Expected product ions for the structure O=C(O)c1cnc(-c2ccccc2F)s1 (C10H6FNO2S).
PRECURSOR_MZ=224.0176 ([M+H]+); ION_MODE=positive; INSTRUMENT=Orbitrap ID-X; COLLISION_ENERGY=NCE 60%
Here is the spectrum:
[58.9947,100]; [116.0492,32]; [139.0010,18]; [180.0279,14] = C9H7FNS+; [89.0383,9]; [122.0398,9]; [160.0215,6] = C9H6NS+; [57.9869,6]; [109.0104,5]; [133.0104,3]; [151.0211,3]; [56.9791,2]
